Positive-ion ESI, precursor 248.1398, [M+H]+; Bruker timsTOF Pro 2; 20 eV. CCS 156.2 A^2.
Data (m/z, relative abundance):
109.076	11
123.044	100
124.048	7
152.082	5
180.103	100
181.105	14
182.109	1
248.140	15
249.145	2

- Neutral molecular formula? C13H17N3O2
- State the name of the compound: 2,5-dimethyl-N-[3-(1H-pyrazol-1-yl)propyl]furan-3-carboxamide
- Top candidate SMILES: Cc1cc(C(=O)NCCCn2cccn2)c(C)o1
